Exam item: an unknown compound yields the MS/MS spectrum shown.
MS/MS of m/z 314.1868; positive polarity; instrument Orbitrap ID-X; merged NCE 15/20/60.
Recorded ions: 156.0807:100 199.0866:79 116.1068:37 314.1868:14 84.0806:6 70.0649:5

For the [M+H]+ case the neutral comes to 314.1868 - 1.0073 = 313.1795 Da.
Note: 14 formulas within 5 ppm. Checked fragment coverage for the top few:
C9H25FN7O2P +1.2 ppm, 100%
C18H23N3O2 +1.6 ppm, 100%
C8H21F2N9O2 +2.9 ppm, 100%
C10H27N5O4S +3.7 ppm, 100%
Coverage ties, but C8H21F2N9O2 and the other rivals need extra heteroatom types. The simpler C18H23N3O2 is right (+1.6 ppm; RDBE 9).
Main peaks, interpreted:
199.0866 C12H11N2O+, loss of C6H13NO
156.0807 C11H10N+, loss of C7H14N2O2
116.1068 C6H14NO+, loss of C12H10N2O
84.0806 C5H10N+, loss of C13H14N2O2; tetrahydropyridinium (piperidine type)
70.0649 C4H8N+, loss of C14H16N2O2
Fragment-to-structure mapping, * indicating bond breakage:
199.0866 *C(=O)NCCc1cccc2cccnc12
156.0807 *CCc1cccc2cccnc12
116.1068 *N1CCC(OC)CC1
84.0806 *C1CCN(*)CC1
Record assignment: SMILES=c1cc(CCNC(=O)N2CCC(OC)CC2)c2ncccc2c1; formula=C18H23N3O2
